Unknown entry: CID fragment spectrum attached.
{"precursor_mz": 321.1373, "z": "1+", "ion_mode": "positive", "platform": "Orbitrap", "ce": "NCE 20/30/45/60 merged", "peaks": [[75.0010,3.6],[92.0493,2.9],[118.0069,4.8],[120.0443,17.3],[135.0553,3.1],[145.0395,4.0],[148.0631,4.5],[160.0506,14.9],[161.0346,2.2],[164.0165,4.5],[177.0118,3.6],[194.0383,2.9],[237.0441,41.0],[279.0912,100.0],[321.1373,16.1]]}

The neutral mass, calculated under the [M+H]+ assumption, is 321.1373 - 1.0073 = 320.1300 Da.
Note: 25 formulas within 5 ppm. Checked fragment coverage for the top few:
C14H22ClFN2O3 -0.9 ppm, 70%
C15H20N4O2S -2.1 ppm, 100%
C9H19F3N4O5 -2.3 ppm, 73%
C7H22ClFN8OS -3.0 ppm, 83%
Since C15H20N4O2S explains more fragment intensity than any rival, it was chosen (-2.1 ppm, RDBE 8).
Product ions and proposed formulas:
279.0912 C12H15N4O2S+, loss of propene (C3H6)
237.0441 C9H9N4O2S+, loss of C6H12
Pieces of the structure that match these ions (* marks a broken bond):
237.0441 *Oc1ccccc1Nc1nc(=O)[nH]nc1S*
We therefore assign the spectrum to CCCSc1n[nH]c(=O)nc1Nc1ccccc1OC(C)C, a compound of formula C15H20N4O2S.
